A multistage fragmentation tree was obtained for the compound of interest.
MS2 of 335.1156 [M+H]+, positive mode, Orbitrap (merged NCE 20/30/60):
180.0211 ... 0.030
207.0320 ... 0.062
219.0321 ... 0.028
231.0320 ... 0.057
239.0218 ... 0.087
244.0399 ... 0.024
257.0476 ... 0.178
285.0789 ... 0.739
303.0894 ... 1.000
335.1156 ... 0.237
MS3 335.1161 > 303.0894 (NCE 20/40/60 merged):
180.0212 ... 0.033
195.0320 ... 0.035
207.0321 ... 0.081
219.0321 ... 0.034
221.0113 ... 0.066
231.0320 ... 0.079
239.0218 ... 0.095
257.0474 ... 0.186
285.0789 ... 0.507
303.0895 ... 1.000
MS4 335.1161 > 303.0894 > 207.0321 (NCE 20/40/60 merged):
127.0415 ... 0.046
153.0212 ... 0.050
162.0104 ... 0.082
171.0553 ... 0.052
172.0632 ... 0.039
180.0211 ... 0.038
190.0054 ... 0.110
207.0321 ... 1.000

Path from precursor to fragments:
C17H20ClN2O3+ -(CH4O)-> C16H16ClN2O2+ -(C6H8O)-> C10H8ClN2O+
{"formula": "C17H19ClN2O3", "smiles": "COC(=O)c1c(NC2CCCCC2)c2cccc(Cl)c2[nH]c1=O", "name": "METHYL 8-CHLORO-4-(CYCLOHEXYLAMINO)-2-OXO-1,2-DIHYDROQUINOLINE-3-CARBOXYLATE"}
